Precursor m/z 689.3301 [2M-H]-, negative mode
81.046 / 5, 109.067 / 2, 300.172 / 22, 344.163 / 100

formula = C18H23N3O4
smiles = c1coc(C(=O)N2CCC(n3ncc(C(=O)O)c3C)CC2)c1C(C)C
instrument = Bruker timsTOF Pro 2
collision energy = 20/40/60 eV combined
ccs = 268.0
